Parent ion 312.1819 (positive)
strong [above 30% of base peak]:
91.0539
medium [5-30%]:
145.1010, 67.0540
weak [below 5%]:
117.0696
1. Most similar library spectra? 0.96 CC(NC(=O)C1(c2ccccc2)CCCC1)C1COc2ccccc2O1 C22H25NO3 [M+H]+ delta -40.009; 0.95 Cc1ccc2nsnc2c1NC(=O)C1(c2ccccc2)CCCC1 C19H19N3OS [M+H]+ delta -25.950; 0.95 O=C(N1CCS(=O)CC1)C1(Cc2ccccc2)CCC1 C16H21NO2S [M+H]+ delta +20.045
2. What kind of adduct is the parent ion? [M+H]+
3. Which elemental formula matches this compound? C17H21N5O
4. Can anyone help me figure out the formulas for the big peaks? 145.1010 C11H13+; 91.0539 C7H7+; 67.0540 C5H7+
5. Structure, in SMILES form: C1(c2nn[nH]n2)CCN(C(=O)C2(c3ccccc3)CCCC2)C1
6. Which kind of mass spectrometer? Orbitrap ID-X
7. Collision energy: 60% (normalized)
